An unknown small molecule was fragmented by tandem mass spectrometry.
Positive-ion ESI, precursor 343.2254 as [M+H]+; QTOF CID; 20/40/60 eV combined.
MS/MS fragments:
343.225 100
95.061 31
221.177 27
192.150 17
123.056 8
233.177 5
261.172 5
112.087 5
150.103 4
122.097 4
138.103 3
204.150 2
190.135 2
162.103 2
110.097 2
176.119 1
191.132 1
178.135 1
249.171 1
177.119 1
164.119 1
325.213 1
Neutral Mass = 342.2168
Precursor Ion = C18H27N6O+
Fragments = 221.177 C12H21N4+; 192.150 C11H18N3+; 95.061 C5H7N2+
Formula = C18H26N6O
Rdbe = 9
Groups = amide, pyrrolidine, pyrazole
Smiles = Cc1ccn(CC(=O)N2CC(c3nc(C(C)C)n[nH]3)C(C3CC3)C2)n1
